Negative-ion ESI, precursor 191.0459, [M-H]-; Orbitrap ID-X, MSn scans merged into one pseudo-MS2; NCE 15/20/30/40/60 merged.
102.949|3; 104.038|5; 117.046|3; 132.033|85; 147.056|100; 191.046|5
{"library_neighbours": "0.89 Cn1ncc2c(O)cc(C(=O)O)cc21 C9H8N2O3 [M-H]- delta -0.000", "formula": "C9H8N2O3", "fragments": "147.056 C8H7N2O-; 132.033 C7H4N2O-; 104.038 C6H4N2-", "smiles": "O=C(O)Cn1c(=O)[nH]c2ccccc21"}
